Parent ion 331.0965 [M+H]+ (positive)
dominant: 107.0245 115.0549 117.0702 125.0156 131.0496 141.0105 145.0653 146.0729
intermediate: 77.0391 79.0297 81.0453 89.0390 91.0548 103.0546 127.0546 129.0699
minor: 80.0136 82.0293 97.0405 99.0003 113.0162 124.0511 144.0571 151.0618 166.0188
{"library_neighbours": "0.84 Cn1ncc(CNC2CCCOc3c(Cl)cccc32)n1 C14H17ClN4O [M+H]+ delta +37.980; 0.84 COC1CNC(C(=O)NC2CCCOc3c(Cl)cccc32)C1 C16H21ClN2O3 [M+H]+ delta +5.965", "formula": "C16H15ClN4O2", "diagnostic_ions": "125.0156 = chlorobenzyl, 91.0548 = benzyl/tropylium, 77.0391 = phenyl", "name": "N-(9-chloro-2,3,4,5-tetrahydro-1-benzoxepin-5-yl)-3-methyl-[1,2]oxazolo[5,4-d]pyrimidin-4-amine", "smiles": "c12c(C)noc1ncnc2NC1CCCOc2c(Cl)cccc21", "instrument": "Bruker timsTOF Pro 2", "collision_energy": "60 eV", "ccs": "175.2"}
